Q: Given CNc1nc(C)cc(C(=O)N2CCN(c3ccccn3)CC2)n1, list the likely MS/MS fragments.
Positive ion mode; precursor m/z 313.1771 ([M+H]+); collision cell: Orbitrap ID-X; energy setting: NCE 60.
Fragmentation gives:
(45.033,39)
(54.034,27) <C3H4N+>
(57.045,25)
(68.049,65) <C4H6N+>
(81.044,259) <C4H5N2+>
(94.065,22)
(95.060,1000) <C5H7N2+>
(96.044,94) <C5H6NO+>
(110.071,24) <C5H8N3+>
(121.076,271) <C7H9N2+>
(122.071,628) <C6H8N3+>
(147.091,24) <C9H11N2+>
(148.087,27) <C8H10N3+>
(149.082,213) <C7H9N4+>
(193.108,73) <C9H13N4O+>
